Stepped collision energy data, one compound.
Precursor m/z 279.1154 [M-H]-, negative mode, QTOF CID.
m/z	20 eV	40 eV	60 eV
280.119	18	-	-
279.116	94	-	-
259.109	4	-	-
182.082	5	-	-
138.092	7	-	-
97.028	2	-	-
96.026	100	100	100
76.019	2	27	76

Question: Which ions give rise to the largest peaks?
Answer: 96.026 C5H3FN-; 76.019 C5H2N-
Question: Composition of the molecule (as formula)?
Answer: C14H17FN2O3
Question: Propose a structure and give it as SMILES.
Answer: O=C(O)CC1CCCN(C(=O)c2ccncc2F)CC1
